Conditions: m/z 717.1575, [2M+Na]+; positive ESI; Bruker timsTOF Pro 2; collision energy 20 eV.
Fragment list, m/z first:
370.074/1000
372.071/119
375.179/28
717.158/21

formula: C17H15ClFN3O2
